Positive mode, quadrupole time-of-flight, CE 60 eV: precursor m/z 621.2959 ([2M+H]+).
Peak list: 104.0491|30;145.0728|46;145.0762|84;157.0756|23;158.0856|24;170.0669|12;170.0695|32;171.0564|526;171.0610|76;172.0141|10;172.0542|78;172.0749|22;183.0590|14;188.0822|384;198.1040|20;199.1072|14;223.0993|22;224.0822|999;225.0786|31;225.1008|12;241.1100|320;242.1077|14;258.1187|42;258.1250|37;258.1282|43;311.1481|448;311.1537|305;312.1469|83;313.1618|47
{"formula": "C17H18N4O2", "smiles": "n1cc(C(=O)NC2CC(O)C2)c(-c2ccccc2)n1CCC#N"}
